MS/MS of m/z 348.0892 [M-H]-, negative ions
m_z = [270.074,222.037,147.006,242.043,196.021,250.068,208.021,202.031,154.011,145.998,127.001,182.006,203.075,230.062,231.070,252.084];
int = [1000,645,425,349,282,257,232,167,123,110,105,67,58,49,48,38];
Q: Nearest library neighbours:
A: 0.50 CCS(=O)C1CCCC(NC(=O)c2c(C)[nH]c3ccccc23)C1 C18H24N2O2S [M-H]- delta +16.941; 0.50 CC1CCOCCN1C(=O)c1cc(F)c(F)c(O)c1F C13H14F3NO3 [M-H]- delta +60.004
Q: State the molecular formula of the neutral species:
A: C15H18F3NO3S
Q: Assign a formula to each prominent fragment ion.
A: 270.074 C13H11F3NO2-; 222.037 C11H6F2NO2-; 147.006 C6H2F3O-
Q: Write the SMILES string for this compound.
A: Oc1c(F)c(F)cc(C(=O)NC2CCCCC2S(=O)CC)c1F
Q: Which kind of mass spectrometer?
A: Bruker timsTOF Pro 2
Q: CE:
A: 40 eV
Q: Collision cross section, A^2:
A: 178.0
